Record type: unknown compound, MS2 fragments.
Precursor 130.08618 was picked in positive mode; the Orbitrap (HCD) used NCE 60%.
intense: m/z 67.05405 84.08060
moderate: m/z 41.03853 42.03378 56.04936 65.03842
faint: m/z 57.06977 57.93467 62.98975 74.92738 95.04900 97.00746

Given [M+H]+, one obtains M = 130.08618 - 1.0073 = 129.0789 Da.
Within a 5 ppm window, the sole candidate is C6H11NO2 (error -0.6 ppm, RDBE 2).
How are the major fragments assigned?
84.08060 C5H10N+, loss of formic acid (or H2O + CO) (CH2O2)
67.05405 C5H7+, loss of CH5NO2
65.03842 C5H5+, loss of CH7NO2
56.04936 C3H6N+, loss of C3H6O2
42.03378 C2H4N+, loss of C4H8O2
41.03853 C3H5+, loss of C3H7NO2
The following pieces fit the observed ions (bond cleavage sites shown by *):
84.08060 *C1(N)CCCC1
67.05405 *C1(*)CCCC1
65.03842 *C1(*)CCCC1
Taken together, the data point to cycloleucine (C6H11NO2; NC1(C(=O)O)CCCC1).
NP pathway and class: Amino acids and Peptides / Small peptides
From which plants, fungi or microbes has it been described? Streptomyces hydrogenans
